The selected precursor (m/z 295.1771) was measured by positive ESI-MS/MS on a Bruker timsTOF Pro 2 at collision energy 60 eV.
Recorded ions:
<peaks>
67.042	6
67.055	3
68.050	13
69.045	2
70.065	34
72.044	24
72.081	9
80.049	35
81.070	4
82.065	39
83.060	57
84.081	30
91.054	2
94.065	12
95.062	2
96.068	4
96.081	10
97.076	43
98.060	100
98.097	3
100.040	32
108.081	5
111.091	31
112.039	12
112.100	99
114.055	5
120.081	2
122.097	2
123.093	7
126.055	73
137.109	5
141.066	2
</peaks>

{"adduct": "[M+H]+", "neutral_mass": "294.1692", "precursor_ion": "C14H23N4O3+", "fragments": "126.055 C6H8NO2+, 112.100 C6H12N2+, 98.060 C5H8NO+, 97.076 C5H9N2+, 82.065 C5H8N+", "formula": "C14H22N4O3", "rdbe": "6", "groups": "lactone; tertiary amine", "smiles": "C1C(C)OC(=O)C1N1CCCN(Cc2noc(C)n2)CC1"}
